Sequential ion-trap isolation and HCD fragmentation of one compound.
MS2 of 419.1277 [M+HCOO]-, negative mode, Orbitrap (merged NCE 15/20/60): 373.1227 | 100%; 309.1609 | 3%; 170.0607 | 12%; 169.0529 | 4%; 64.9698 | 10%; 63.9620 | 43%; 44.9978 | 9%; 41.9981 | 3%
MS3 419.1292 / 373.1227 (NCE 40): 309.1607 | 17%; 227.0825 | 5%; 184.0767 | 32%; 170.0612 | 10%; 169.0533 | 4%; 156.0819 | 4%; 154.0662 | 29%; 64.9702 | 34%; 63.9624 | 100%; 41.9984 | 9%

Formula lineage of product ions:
C20H23N2O6S-, minus CH2O2 gives C19H21N2O4S-
{"formula": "C19H22N2O4S", "smiles": "COc1ccc(-c2cncc(C(=O)NCC3CCS(=O)(=O)CC3)c2)cc1"}
